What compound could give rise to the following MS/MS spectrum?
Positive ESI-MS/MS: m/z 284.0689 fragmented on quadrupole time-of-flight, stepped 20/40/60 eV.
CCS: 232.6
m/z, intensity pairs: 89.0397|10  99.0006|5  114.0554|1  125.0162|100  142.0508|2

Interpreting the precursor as [M+H]+ gives M = 284.0689 - 1.0073, i.e. 283.0616 Da.
Mass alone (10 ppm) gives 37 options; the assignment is C13H14ClNO4, error +1.7 ppm, RDBE 7.
Main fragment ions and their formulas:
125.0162 C7H6Cl+, loss of C6H9NO4; chlorobenzyl
89.0397 C7H5+, loss of C6H10ClNO4
Pieces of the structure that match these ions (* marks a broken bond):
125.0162 *Cc1ccccc1Cl
89.0397 *Cc1ccccc1*
This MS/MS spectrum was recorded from O=C(COCc1ccccc1Cl)NC1(C(=O)O)CC1, which has the formula C13H14ClNO4.
